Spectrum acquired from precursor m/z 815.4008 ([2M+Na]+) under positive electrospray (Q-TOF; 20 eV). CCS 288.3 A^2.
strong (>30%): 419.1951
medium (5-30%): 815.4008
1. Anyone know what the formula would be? C23H28N2O4
2. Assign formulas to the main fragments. 419.1951 C23H28N2NaO4+
